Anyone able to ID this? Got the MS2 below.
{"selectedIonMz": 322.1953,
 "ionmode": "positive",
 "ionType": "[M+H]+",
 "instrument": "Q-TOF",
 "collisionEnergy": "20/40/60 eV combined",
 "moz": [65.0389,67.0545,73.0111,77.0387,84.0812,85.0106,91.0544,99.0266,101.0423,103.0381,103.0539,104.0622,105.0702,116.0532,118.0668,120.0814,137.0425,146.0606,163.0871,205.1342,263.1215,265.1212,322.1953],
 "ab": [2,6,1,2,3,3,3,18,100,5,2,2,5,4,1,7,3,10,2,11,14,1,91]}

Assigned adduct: [M+H]+. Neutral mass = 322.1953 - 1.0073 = 321.1880 Da.
Only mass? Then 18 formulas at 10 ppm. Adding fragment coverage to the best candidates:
C17H27N3OS +1.7 ppm, 88%
C14H28FN3O2S -1.9 ppm, 71%
C15H32NO2PS -3.5 ppm, 67%
C10H24FN9S +6.5 ppm, 77%
Best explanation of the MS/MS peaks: C17H27N3OS (+1.7 ppm, RDBE 6).
Breaking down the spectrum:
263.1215 C14H19N2OS+, loss of C3H9N
205.1342 C12H17N2O+, loss of C5H11NS
146.0606 C9H8NO+, loss of C8H20N2S
101.0423 C5H9S+, loss of C12H19N3O
99.0266 C5H7S+, loss of C12H21N3O
In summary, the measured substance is CCN(C)Cc1cccc(CNC(=O)NC2CCCSC2)c1, of composition C17H27N3OS.
